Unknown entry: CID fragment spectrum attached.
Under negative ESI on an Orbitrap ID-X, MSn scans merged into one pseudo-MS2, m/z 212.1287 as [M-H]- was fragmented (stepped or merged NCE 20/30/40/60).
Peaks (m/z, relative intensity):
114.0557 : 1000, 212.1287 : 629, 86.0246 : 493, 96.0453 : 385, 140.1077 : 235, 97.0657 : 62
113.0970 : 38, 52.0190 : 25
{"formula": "C11H19NO3", "smiles": "C(C)(C)(C)CC(=O)NC1(C(=O)O)CCC1"}
